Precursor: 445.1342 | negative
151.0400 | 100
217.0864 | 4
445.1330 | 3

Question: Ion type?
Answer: [M-H]-
Question: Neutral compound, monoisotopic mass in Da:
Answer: 446.1424
Question: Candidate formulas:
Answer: C13H24F6N4O4S (-1.7 ppm), C19H26O12 (-2.1 ppm), C21H29ClF2N2S2 (-3.1 ppm); 132 CHNOPSFCl formulas within 5 ppm
Question: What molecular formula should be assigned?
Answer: C19H26O12
Question: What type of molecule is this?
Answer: Carbohydrates and carbohydrate conjugates
Question: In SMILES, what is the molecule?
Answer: CC(=O)c1ccc(OC2OCC(O)C(O)C2OC2(CO)OC(CO)C(O)C2O)c(O)c1
Question: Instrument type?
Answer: Orbitrap ID-X
Question: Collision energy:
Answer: 20% (normalized)
